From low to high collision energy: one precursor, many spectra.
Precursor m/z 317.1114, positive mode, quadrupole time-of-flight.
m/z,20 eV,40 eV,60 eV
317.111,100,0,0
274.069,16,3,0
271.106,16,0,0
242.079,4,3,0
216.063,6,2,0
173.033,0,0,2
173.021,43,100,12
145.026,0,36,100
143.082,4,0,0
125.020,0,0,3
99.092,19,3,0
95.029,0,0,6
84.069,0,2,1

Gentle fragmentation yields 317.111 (C14H16F3N2O3+) as the main ion, while stronger fragmentation makes 145.026 (C7H4F3+) the main ion.
1. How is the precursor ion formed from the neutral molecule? [M+H]+
2. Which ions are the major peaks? 274.069 C12H11F3NO3+; 271.106 C13H14F3N2O+; 173.021 C8H4F3O+; 145.026 C7H4F3+; 99.092 C5H11N2+
3. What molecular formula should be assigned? C14H15F3N2O3
4. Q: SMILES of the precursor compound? O=C(O)CN1CCN(C(=O)c2cccc(C(F)(F)F)c2)CC1
